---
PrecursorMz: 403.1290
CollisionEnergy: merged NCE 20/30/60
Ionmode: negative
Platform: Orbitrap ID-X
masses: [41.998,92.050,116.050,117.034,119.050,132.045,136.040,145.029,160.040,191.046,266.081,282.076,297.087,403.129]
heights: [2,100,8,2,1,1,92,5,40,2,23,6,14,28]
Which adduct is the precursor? [M-H]-. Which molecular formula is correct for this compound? C23H20N2O5. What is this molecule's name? bentiromide. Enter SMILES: O=C(O)c1ccc(NC(=O)C(Cc2ccc(O)cc2)NC(=O)c2ccccc2)cc1.
